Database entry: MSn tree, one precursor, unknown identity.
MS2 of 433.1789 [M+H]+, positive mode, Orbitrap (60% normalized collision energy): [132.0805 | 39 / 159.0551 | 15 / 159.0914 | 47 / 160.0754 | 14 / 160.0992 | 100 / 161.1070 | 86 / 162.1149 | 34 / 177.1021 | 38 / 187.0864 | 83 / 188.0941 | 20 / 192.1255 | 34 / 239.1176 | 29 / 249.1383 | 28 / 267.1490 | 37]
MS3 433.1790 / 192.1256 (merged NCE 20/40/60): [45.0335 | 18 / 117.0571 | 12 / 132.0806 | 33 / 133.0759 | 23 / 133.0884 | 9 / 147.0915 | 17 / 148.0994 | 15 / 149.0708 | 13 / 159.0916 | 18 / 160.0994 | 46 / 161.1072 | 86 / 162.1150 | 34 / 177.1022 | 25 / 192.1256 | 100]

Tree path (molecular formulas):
C22H29N2O5S+, minus C11H13O4S gives C11H16N2O+
Candidate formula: C22H28N2O5S
Structure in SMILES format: CCCOc1ccc(S(=O)(=O)Nc2ccc3c(c2)N(C(=O)COC)CCC3)cc1C
